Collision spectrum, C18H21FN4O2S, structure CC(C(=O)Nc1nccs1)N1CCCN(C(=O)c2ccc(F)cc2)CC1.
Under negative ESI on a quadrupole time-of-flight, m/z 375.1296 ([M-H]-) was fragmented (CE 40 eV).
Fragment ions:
strong (>30%): 99.002 [C3H3N2S-] 317.142 375.130 [C18H20FN4O2S-]
medium (5-30%): 96.046 [C5H6NO-] 97.994 [C3H2N2S-] 138.036 [C7H5FNO-] 164.052 [C9H7FNO-] 275.120 [C15H16FN2O2-]
Collision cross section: 186.4
